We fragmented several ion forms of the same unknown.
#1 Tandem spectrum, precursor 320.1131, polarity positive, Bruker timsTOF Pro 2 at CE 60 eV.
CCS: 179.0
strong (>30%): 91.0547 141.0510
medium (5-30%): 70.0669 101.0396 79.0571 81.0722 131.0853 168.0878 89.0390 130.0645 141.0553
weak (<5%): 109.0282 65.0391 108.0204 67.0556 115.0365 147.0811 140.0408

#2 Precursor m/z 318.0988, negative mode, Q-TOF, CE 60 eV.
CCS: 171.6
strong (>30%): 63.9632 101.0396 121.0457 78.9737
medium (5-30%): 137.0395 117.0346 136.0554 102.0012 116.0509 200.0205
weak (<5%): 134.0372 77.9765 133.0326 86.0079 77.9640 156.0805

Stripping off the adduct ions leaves 319.1058 from 320.1131 as [M+H]+; 319.1061 from 318.0988 as [M-H]-.
FORMULA: C14H19F2NO3S
FRAGMENTS: from the [M+H]+ precursor, 141.0510 C8H7F2+, 91.0547 C7H7+, 89.0390 C7H5+, 70.0669 C4H8N+, 65.0391 C5H5+
SMILES: O=S(=O)(Cc1ccc(C(F)F)cc1)NC1CCCCC1O
